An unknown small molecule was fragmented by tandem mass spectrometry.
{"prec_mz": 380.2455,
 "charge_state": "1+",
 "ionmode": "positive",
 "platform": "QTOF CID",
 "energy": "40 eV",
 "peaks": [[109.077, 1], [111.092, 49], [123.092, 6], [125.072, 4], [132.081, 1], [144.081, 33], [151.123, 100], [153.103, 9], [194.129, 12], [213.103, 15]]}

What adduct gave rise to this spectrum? [M+H]+. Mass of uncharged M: 379.2372. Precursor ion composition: C22H30N5O+. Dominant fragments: 151.123 C9H15N2+, 144.081 C10H10N+, 111.092 C6H11N2+. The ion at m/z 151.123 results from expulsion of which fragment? C13H15N3O. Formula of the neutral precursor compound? C22H29N5O. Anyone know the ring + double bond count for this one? 11. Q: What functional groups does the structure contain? urea; benzene ring; indole; pyrazole. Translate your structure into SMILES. CCC(NC(=O)N1CCCn2c(cc3ccccc32)C1)c1c(C)nn(C)c1C. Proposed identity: N-[1-(1,3,5-trimethyl-1H-pyrazol-4-yl)propyl]-1H,2H,3H,4H,5H-[1,4]diazepino[1,2-a]indole-2-carboxamide.
